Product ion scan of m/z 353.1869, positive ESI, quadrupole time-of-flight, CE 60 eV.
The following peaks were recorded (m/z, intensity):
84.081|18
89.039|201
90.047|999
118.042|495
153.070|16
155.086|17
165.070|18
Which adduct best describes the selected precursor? [M+H]+. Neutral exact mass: 352.1787. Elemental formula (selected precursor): C21H25N2O3+. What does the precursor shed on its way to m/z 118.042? C13H19N2O2. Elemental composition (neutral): C21H24N2O3. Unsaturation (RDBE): 11. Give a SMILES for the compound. CC(=O)N1CCC(NC(=O)c2ccc(COc3ccccc3)cc2)CC1.
